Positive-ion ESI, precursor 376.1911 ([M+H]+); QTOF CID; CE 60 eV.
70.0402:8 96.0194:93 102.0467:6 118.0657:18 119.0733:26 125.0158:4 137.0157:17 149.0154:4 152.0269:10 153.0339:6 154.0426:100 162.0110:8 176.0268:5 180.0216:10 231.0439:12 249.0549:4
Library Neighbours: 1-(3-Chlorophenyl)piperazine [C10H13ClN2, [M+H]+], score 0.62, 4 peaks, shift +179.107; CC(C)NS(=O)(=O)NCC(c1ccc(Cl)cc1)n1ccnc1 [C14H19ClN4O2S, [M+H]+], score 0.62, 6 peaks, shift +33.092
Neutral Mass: 375.1826
Formula: C19H26ClN5O
Fragments: 154.0426 C8H9ClN+; 137.0157 C8H6Cl+; 119.0733 C8H9N+; 118.0657 C8H8N+; 96.0194 C3H2N3O+
Name: 1-tert-butyl-N-[2-(3-chlorophenyl)-2-(pyrrolidin-1-yl)ethyl]-1H-1,2,4-triazole-3-carboxamide
Smiles: CC(C)(C)n1cnc(C(=O)NCC(c2cccc(Cl)c2)N2CCCC2)n1
